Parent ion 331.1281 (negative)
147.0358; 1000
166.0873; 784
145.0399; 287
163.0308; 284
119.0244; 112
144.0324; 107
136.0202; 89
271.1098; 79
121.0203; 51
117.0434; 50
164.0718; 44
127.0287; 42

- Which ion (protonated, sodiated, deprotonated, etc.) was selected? [M-H]-
- Formula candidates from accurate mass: C15H19F3N2O3 (+1.8 ppm), C11H21N6O4P (-2.4 ppm), C15H22F2N2O2S (-4.9 ppm), C11H26FN2O4PS (+5.7 ppm), C14H21FN2O6 (-9.0 ppm); 61 CHNOPSFCl formulas within 10 ppm
- what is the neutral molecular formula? C15H19F3N2O3
- Peak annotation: 163.0308 C8H4FN2O-; 145.0399 C8H5N2O-; 119.0244 C6H3N2O-
- 2D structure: CC1OCCCC1C(=O)NCc1ccncc1OCC(F)(F)F
- Which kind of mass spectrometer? Bruker timsTOF Pro 2
- CE: 40 eV
- Collision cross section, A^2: 170.3
